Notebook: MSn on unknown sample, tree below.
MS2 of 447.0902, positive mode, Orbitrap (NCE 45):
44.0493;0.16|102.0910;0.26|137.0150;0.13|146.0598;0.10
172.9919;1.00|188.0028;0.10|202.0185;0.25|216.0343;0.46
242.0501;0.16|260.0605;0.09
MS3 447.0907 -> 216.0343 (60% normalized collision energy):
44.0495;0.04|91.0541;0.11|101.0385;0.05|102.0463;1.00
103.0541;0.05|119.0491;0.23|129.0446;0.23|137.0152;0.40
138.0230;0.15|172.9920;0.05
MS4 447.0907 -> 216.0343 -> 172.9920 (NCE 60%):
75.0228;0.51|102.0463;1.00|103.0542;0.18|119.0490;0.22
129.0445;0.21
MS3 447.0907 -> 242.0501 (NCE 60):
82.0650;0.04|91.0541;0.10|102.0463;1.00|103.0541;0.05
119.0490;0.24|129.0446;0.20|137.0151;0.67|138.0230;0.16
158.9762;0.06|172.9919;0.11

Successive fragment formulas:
C19H25Cl2N2O4S+ -(C9H13NO4S)-> C10H12Cl2N+ -(C2H5N)-> C8H7Cl2+
C19H25Cl2N2O4S+ -(C7H11NO4S)-> C12H14Cl2N+
- Which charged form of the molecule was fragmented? [M+H]+
- What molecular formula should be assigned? C19H24Cl2N2O4S
- Superclass/class: Sulfanilides
- Give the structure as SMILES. CN(CCc1ccc(Cl)c(Cl)c1)CC(O)COc1ccc(NS(C)(=O)=O)cc1
